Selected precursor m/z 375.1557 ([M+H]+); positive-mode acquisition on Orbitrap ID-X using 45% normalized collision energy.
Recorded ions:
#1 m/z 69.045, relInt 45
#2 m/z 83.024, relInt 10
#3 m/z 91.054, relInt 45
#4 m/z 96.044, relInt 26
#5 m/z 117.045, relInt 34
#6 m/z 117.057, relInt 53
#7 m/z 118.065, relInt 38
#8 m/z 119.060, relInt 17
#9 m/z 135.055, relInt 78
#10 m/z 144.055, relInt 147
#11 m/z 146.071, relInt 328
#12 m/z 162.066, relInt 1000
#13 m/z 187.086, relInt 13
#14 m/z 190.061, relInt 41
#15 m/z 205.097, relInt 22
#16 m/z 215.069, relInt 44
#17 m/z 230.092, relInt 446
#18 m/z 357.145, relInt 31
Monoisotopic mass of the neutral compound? 374.1491. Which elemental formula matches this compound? C20H18N6O2. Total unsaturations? 15. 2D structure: O(C)c1cccc(-c2cc(NC(=O)c3cccc(-n4cccn4)n3)n(C)n2)c1.
